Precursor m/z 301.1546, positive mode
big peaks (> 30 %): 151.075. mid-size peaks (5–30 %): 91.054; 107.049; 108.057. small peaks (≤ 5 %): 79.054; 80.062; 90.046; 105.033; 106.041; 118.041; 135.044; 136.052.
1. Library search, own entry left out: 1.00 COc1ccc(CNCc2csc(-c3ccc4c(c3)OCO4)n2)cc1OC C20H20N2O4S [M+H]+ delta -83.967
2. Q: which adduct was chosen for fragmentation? [M+H]+
3. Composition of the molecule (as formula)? C17H20N2O3
4. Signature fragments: 107.049 = hydroxybenzyl, 91.054 = benzyl/tropylium
5. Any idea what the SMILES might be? COc1ccc(CN2CC(Oc3ccncc3)C2)cc1OC
6. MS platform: Orbitrap ID-X
7. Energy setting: NCE 60
